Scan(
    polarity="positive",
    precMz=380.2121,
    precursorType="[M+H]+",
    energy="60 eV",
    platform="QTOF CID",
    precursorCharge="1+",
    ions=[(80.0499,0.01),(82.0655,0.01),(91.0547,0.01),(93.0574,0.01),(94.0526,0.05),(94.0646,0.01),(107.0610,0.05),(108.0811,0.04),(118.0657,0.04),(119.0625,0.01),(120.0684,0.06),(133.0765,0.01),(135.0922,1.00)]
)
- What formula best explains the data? C18H29N5O2S
- Proposed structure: Cc1nn(CC(C)C)c(C)c1S(=O)(=O)N(C)Cc1cn2c(n1)CCCC2
